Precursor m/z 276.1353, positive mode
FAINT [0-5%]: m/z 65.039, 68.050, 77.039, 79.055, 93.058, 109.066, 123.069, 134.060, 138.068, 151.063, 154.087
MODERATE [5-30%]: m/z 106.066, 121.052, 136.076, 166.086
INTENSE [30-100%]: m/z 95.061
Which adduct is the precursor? [M+H]+. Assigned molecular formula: C14H17N3O3. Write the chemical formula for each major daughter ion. 166.086 C9H12NO2+; 136.076 C8H10NO+; 121.052 C7H7NO+; 106.066 C7H8N+; 95.061 C5H7N2+. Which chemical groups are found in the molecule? amide; methoxy; benzene ring; pyrazole. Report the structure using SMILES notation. COc1cc(NC(=O)Cn2cc(C)cn2)cc(OC)c1. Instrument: Bruker timsTOF Pro 2. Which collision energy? 40 eV.
